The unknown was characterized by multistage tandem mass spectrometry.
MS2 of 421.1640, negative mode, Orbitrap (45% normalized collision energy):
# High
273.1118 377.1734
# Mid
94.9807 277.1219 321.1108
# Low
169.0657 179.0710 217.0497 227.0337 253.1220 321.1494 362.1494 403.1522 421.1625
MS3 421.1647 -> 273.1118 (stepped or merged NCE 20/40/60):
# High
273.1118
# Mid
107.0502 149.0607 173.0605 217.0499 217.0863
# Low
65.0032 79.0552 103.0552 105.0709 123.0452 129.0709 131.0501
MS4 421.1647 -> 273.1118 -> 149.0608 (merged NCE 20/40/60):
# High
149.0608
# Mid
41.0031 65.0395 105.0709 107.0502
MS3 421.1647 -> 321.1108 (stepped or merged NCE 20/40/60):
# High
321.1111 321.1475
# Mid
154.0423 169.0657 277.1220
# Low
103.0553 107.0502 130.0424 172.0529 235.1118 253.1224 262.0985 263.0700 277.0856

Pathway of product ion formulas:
C25H25O6- -(C9H8O2)-> C16H17O4- -(C7H8O2)-> C9H9O2-
C25H25O6- -(C5H8O2)-> C20H17O4-
What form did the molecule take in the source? [M-H]-
Identify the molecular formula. C25H26O6
Write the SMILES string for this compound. CC1Oc2c(c(O)c3c(c2C(CC(=O)O)c2ccccc2)OC(C)(C)C=C3)C(=O)C1C
Identify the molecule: 3-[(7S,8S)-5-hydroxy-2,2,7,8-tetramethyl-6-oxo-7,8-dihydropyrano[3,2-g]chromen-10-yl]-3-phenylpropanoic acid
Known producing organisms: Calophyllum polyanthum, Calophyllum membranaceum, Calophyllum chapelieri, Calophyllum calaba and others
